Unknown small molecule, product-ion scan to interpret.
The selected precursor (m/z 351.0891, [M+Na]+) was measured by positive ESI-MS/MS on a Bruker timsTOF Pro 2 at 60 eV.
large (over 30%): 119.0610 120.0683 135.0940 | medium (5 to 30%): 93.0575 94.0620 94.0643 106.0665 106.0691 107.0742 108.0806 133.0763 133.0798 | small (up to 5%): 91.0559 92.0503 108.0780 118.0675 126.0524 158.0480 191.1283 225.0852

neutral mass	328.0994
fragments	133.0763 C8H9N2+; 120.0683 C7H8N2+; 119.0610 C7H7N2+
formula	C16H16N4O2S
smiles	CC(=O)N(C)c1ccccc1NCc1noc(-c2ccsc2)n1
